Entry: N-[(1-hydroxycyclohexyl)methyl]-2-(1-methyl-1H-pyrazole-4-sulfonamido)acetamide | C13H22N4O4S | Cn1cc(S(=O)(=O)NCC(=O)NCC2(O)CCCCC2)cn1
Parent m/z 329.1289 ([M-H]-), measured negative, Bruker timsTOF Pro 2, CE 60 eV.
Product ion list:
<81.0465, 1.000> = C4H5N2-
<77.9661, 0.165> = NO2S-
<145.0072, 0.121> = C4H5N2O2S-
<160.0183, 0.029> = C4H6N3O2S-
Collision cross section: 180.4
